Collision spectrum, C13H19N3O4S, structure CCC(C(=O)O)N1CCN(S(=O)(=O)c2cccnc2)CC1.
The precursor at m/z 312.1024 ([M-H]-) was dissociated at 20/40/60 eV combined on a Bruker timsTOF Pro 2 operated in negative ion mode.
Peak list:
mass,RA
268.1128,100
141.9973,55
312.1030,50
78.0355,25
157.0070,3
